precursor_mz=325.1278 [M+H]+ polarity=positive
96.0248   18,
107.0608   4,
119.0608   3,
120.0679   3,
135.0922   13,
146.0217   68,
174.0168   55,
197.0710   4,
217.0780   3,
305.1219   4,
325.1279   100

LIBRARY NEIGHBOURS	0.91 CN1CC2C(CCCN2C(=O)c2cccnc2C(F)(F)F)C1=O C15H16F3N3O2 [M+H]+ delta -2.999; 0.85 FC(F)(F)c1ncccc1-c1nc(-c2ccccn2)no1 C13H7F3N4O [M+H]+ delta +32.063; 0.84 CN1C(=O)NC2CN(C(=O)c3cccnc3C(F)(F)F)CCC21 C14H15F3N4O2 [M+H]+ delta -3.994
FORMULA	C15H15F3N4O
FRAGMENTS	305.1219 C15H15F2N4O+; 174.0168 C7H3F3NO+; 146.0217 C6H3F3N+; 135.0922 C8H11N2+; 107.0608 C6H7N2+
RDBE	9
SMILES	O=C(c1cccnc1C(F)(F)F)N1CCC(c2ncc[nH]2)CC1
NAME	3-[4-(1H-imidazol-2-yl)piperidine-1-carbonyl]-2-(trifluoromethyl)pyridine
INSTRUMENT	Bruker timsTOF Pro 2
COLLISION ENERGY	stepped 20/40/60 eV
CCS	166.1
